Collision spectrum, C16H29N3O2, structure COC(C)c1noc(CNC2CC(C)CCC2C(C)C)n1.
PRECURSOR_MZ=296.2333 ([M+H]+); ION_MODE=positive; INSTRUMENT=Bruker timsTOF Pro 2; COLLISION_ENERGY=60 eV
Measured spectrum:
Strong at m/z 83.0864; 81.0701; 69.0702; 95.0862; 67.0538.
Medium at m/z 79.0543; 70.0661; 84.0824.
CCS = 174.8
